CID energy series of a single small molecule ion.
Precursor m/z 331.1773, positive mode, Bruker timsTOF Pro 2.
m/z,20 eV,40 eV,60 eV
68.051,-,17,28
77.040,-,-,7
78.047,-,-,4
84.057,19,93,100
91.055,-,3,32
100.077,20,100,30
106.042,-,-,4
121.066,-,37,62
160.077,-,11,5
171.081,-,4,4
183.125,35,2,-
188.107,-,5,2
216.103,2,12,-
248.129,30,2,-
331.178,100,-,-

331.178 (C17H23N4O3+) is most intense at low collision energy but is overtaken by 84.057 (C3H6N3+) at high collision energy.
Ion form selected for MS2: [M+H]+. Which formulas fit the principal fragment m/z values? 248.129 C14H18NO3+; 216.103 C13H14NO2+; 183.125 C8H15N4O+; 160.077 C10H10NO+; 121.066 C8H9O+; 100.077 C5H10NO+; 91.055 C7H7+; 84.057 C3H6N3+. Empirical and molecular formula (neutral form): C17H22N4O3. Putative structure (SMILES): c1nnc(C2CC(OC)CN2C(=O)Cc2cccc(OC)c2)n1C. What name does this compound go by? 1-[(2S,4R)-4-methoxy-2-(4-methyl-4H-1,2,4-triazol-3-yl)pyrrolidin-1-yl]-2-(3-methoxyphenyl)ethan-1-one.
